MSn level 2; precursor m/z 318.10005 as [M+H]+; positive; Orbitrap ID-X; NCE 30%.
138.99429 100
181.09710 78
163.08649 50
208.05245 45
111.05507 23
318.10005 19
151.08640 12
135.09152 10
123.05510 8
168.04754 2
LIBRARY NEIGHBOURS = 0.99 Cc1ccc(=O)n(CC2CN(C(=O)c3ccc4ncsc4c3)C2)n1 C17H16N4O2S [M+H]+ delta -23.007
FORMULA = C16H16ClN3O2
FRAGMENTS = 208.05245 C11H11ClNO+, 163.08649 C9H11N2O+, 151.08640 C8H11N2O+, 138.99429 C7H4ClO+, 135.09152 C8H11N2+, 123.05510 C6H7N2O+, 111.05507 C5H7N2O+
RDBE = 10
GROUPS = amide, benzene ring, aryl chloride
SMILES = c1cccc(C(=O)N2CC(Cn3nc(C)ccc3=O)C2)c1Cl
